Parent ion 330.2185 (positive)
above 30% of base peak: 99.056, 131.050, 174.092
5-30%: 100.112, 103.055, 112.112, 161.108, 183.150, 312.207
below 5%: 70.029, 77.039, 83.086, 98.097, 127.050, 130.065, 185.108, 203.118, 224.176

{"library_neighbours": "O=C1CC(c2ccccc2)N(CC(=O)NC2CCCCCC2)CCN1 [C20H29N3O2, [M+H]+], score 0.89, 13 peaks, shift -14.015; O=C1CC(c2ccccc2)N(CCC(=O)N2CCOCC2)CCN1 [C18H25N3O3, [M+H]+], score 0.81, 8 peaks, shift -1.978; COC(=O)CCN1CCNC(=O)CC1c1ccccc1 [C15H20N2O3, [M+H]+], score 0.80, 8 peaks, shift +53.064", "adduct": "[M+H]+", "candidate_formulas": "C12H27N9S (+0.6 ppm), C10H29FN7O2P (+2.4 ppm), C19H27N3O2 (+2.7 ppm), C9H25F2N9O2 (+3.9 ppm), C16H31N3O2S (-7.5 ppm); 19 CHNOPSFCl formulas within 10 ppm", "formula": "C19H27N3O2", "fragments": "174.092 C11H12NO+, 131.050 C9H7O+, 103.055 C8H7+, 100.112 C6H14N+, 99.056 C4H7N2O+", "smiles": "C1(c2ccccc2)CC(=O)NCCN1CC(=O)N1CCCCC1C", "name": "1-[2-(2-methylpiperidin-1-yl)-2-oxoethyl]-7-phenyl-1,4-diazepan-5-one", "instrument": "Bruker timsTOF Pro 2", "collision_energy": "40 eV", "ccs": "180.6"}
